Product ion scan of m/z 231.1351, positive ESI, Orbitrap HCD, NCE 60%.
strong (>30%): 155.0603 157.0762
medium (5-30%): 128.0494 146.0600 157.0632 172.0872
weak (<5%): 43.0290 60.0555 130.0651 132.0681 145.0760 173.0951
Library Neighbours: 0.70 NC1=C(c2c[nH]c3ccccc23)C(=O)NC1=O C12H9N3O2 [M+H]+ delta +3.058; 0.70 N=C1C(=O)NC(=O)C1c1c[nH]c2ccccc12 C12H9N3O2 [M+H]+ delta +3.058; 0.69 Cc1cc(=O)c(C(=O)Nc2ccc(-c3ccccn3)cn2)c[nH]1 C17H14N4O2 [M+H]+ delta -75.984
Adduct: [M+H]+
Neutral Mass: 230.1280
Candidate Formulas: C11H14N6 (-0.7 ppm), C13H17F3 (-1.8 ppm)
Formula: C11H14N6
Class: Benzenoids / Indanes
Smiles: N=C(N)c1cccc2c1CCC2=NN=C(N)N
Name: Sardomozide
